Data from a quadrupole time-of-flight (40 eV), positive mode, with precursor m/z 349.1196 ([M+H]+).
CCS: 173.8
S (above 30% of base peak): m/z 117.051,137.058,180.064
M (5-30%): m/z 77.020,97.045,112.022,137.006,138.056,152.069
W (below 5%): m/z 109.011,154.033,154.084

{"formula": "C15H19F3N2O2S", "smiles": "CC(=O)NC(CC(=O)N1CCCC(C(F)(F)F)C1)c1cccs1"}
